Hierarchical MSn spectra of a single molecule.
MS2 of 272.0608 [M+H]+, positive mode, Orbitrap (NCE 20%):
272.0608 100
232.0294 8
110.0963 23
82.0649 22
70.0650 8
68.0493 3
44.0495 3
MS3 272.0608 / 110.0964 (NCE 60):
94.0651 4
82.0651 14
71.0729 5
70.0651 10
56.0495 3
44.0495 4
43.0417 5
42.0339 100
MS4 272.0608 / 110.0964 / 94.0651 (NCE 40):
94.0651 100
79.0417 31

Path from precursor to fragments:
C13H16Cl2NO+, minus C6H4Cl2O gives C7H12N+, minus CH4 gives C6H8N+
Based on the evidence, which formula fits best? C13H15Cl2NO. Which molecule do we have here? Clorgiline. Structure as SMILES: O(CCCN(C)CC#C)c1ccc(Cl)cc1Cl.
